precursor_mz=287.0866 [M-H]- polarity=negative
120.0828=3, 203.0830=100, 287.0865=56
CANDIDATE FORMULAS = C9H15F3N2O5 (+2.0 ppm), C15H16N2O2S (+2.2 ppm), C10H11F3N6O (-2.7 ppm), C10H22FO4PS (-7.5 ppm), C7H15ClF2N6O2 (+8.9 ppm); 43 CHNOPSFCl formulas within 10 ppm
FORMULA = C15H16N2O2S
FRAGMENTS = 203.0830 C11H11N2O2-
SMILES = Cc1cccc(C)c1NC(=O)CNC(=O)c1cccs1
INSTRUMENT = Bruker timsTOF Pro 2
COLLISION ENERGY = 20 eV
